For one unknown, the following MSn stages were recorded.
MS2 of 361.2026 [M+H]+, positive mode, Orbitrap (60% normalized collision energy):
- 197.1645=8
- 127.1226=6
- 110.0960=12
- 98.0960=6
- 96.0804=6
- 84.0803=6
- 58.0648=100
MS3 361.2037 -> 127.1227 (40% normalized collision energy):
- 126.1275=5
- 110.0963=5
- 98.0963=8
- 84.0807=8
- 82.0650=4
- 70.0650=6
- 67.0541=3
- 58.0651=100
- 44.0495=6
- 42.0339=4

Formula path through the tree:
C19H26FN4O2+ -(C12H11FN2O2)-> C7H15N2+
{"formula": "C19H25FN4O2", "smiles": "CC(C)C(=O)NCC1CCCN(Cc2nc(-c3ccc(F)cc3)no2)C1"}
